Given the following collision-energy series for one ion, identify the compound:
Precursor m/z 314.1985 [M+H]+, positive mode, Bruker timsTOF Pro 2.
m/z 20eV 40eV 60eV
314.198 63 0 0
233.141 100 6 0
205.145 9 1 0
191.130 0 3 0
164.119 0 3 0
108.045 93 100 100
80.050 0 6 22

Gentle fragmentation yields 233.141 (C12H17N4O+) as the main ion, while stronger fragmentation makes 108.045 (C6H6NO+) the main ion.
Fragments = 233.141 C12H17N4O+; 108.045 C6H6NO+; 80.050 C5H6N+
Formula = C17H23N5O
Smiles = Cn1cccc1C(=O)N1CCN(c2cc(C3(C)CC3)n[nH]2)CC1
